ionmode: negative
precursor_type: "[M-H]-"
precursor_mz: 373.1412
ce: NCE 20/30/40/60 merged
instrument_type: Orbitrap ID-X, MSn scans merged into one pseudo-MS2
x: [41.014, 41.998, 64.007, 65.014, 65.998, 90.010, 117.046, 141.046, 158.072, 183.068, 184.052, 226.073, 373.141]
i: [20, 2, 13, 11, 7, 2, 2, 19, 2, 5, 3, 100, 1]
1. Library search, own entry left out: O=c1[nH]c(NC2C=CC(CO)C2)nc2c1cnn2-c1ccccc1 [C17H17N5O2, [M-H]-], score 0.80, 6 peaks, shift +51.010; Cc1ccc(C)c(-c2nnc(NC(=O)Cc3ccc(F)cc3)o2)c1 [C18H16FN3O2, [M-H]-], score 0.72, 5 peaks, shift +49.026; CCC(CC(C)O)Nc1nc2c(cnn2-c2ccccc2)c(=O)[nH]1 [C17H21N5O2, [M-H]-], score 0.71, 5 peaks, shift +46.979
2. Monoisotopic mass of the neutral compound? 374.1491
3. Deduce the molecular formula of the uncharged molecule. C20H18N6O2
4. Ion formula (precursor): C20H17N6O2-
5. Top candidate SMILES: c1(=O)[nH]c(NC(CC(N)=O)c2ccccc2)nc2c1cnn2-c1ccccc1
